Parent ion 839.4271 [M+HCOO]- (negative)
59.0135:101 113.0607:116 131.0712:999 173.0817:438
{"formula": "C38H66O17", "diagnostic_ions": "59.0135 = acetate or sugar cross-ring ion", "smiles": "CCC(C)C(OC(C)=O)C(=O)OC(C(=O)OC(C(=O)OC(C(=O)OC(C(=O)OCC(O)C(O)C(O)C(O)CO)C(C)CC)C(C)CC)C(C)CC)C(C)CC", "instrument": "Orbitrap ID-X", "collision_energy": "NCE 60"}
